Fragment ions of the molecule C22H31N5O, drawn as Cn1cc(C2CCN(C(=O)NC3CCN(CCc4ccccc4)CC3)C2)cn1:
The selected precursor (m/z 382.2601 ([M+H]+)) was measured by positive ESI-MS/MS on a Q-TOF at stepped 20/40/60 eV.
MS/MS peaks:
79.054 (7), 105.070 (88), 135.092 (29), 152.119 (6), 178.098 (9), 188.144 (32), 231.150 (100), 382.261 (97)
Collision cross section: 196.5
